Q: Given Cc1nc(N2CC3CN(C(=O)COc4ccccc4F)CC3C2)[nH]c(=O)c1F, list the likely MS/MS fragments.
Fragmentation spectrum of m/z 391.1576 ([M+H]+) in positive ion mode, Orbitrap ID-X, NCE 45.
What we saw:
m/z:
44.0494; 57.0697; 58.0649; 125.0393; 149.0229; 156.0563; 157.0641; 170.0721; 180.0816; 194.0722; 206.0719; 207.0801; 208.0879; 237.1144; 239.1302; 391.1572
Int.:
35; 18; 16; 16; 37; 13; 14; 100; 20; 50; 15; 12; 79; 79; 28; 36
label:
C2H6N+; C4H9+; C3H8N+; C7H6FO+; -; C6H7FN3O+; -; C7H9FN3O+; C10H11FNO+; C9H9FN3O+; C10H9FN3O+; -; C10H11FN3O+; C11H14FN4O+; C11H16FN4O+; C19H21F2N4O3+
